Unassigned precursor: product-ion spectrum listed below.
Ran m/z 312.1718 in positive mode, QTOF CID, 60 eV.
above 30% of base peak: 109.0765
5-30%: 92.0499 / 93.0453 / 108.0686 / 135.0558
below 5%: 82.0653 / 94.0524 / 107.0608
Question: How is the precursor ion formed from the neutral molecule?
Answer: [M+H-CH3OH]+
Question: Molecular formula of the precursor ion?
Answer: C18H22N3O2+
Question: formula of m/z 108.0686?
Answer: C6H8N2+
Question: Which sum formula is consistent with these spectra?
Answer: C19H25N3O3
Question: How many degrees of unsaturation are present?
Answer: 9
Question: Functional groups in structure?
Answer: methoxy, urea, benzene ring, pyridine
Question: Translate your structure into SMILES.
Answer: CCCOc1ccc(CNC(=O)N(C)Cc2cccc(OC)c2)cn1
